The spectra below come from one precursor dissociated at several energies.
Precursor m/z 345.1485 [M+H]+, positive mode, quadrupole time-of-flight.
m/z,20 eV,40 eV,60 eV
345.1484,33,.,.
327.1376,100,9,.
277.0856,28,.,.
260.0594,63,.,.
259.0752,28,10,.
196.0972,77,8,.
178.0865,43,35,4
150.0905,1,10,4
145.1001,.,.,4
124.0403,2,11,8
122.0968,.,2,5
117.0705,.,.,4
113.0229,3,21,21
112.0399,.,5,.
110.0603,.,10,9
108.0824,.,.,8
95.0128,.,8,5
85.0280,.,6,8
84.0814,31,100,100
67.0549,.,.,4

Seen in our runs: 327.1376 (C15H23N2O4S+) tops the low-energy scan, 84.0814 (C5H10N+) tops the high-energy scan.
Question: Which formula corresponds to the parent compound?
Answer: C15H24N2O5S
Question: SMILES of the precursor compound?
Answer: O=C(O)C1CC1C(=O)N1CCCC(S(=O)(=O)NC2CCCC2)C1
